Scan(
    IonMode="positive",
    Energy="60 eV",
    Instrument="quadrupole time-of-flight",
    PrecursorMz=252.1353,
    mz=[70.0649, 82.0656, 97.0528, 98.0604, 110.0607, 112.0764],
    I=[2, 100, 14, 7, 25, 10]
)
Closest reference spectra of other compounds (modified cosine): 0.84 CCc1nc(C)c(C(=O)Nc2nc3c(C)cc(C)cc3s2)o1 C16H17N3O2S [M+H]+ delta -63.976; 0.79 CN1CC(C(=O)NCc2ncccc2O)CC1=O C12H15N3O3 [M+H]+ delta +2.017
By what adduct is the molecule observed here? [M+H]+
Formulas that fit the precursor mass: C9H18FN3O4 (-0.4 ppm), C11H22ClNO3 (-3.2 ppm), C12H17N3O3 (+4.1 ppm), C9H21N3O3S (-9.3 ppm); 9 CHNOPSFCl formulas within 10 ppm
Give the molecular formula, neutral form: C12H17N3O3
Characteristic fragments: 70.0649 = pyrrolinium (proline/pyrrolidine immonium)
Resolved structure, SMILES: CCc1nc(C)c(C(=O)NC2CCN(C)C2=O)o1
Identify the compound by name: 2-ethyl-4-methyl-N-(1-methyl-2-oxopyrrolidin-3-yl)-1,3-oxazole-5-carboxamide
